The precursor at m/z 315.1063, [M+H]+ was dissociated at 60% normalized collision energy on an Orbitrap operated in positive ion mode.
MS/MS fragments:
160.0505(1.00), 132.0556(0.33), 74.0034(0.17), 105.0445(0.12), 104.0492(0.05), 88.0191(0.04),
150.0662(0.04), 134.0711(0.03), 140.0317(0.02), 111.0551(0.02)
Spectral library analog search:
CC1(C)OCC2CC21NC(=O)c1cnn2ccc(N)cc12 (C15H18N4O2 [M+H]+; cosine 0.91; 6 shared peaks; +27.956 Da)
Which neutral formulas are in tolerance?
C13H13F3N4O2 (-0.1 ppm), C10H20ClFN4O2S (+3.4 ppm), C9H20FN4O3PS (+4.0 ppm); 28 CHNOPSFCl formulas within 5 ppm
Which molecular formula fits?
C13H13F3N4O2
Precursor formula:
C13H14F3N4O2+
Which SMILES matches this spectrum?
Nc1ccn2ncc(C(=O)N3CCOC(C(F)(F)F)C3)c2c1
